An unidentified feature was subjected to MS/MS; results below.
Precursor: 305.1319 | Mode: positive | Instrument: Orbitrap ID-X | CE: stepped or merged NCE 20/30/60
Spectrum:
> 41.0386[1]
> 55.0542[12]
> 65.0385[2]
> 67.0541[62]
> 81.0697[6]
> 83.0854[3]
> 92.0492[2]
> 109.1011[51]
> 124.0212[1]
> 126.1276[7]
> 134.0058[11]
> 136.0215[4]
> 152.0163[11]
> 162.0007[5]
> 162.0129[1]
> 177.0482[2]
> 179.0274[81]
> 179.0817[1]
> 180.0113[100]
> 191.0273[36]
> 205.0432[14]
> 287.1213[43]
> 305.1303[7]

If [M+H]+ is correct, the neutral compound is 305.1319 - 1.0073 = 304.1246 Da.
21 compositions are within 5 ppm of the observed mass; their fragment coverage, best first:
C16H20N2O2S +0.2 ppm, 100%
C7H22FN6O2PS -0.1 ppm, 79%
C10H19F3N2O5 +0.1 ppm, 69%
Since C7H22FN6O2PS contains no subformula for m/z 109.1011, and C16H20N2O2S yields C8H13+, the latter is preferred.
Best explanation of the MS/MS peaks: C16H20N2O2S (+0.2 ppm, RDBE 8).
Which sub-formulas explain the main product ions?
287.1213 C16H19N2OS+, loss of water (H2O)
205.0432 C10H9N2OS+, loss of C6H12O
191.0273 C9H7N2OS+, loss of C7H14O
179.0274 C8H7N2OS+, loss of C8H14O
109.1011 C8H13+, loss of C8H8N2O2S
67.0541 C5H7+, loss of C11H14N2O2S
55.0542 C4H7+, loss of C12H14N2O2S
The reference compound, c1cccc2nc(C(=O)NCC(O)C3CCCCC3)sc12, has the formula C16H20N2O2S.
